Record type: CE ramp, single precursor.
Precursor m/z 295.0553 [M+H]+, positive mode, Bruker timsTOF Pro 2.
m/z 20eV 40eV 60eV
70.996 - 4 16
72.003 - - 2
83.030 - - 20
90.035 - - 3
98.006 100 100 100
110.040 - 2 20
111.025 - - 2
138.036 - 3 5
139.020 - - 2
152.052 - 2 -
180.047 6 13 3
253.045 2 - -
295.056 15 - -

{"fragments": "180.047 C9H7FNO2+, 110.040 C6H5FN+, 98.006 C4H4NS+", "formula": "C13H11FN2O3S", "smiles": "CC(=O)Nc1ccc(F)c(C(=O)OCc2cncs2)c1"}
